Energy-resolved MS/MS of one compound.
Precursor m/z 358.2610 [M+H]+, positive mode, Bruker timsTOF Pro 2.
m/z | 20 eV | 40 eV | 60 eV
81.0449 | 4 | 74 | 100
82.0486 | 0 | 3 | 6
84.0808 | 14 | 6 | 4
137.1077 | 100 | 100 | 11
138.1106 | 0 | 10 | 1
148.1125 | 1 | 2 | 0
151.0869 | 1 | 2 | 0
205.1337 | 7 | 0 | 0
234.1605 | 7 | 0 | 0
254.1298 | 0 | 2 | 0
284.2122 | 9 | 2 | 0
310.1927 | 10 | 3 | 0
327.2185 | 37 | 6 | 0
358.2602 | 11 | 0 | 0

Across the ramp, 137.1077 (C8H13N2+) is the base peak at the low end and 81.0449 (C4H5N2+) at the high end.
Q: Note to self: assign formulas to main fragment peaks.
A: 327.2185 C19H27N4O+, 310.1927 C19H24N3O+, 137.1077 C8H13N2+, 84.0808 C5H10N+, 81.0449 C4H5N2+
Q: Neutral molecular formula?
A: C20H31N5O
Q: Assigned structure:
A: C1CCCC(c2ccc(C(=O)NC)n2C)N1Cc1cnn(CC(C)C)c1
